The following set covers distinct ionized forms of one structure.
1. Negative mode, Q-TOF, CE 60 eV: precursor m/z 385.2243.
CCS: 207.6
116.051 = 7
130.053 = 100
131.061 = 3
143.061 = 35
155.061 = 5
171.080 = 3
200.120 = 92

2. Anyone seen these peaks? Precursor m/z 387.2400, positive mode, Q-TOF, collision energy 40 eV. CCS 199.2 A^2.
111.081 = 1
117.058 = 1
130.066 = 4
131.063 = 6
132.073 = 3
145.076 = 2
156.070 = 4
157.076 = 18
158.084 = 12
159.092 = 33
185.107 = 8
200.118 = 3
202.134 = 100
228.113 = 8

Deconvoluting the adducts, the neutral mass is 386.2316 from 385.2243 as [M-H]-; 386.2327 from 387.2400 as [M+H]+.
- Formula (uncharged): C21H30N4O3
- Fragment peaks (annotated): from the [M+H]+ precursor, 202.134 C12H16N3+; 185.107 C12H13N2+; 159.092 C10H11N2+; 158.084 C10H10N2+; 157.076 C10H9N2+
- SMILES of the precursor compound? c12cc[nH]c1cccc2N1CCN(C(=O)NC(COC)C2CCOCC2)CC1
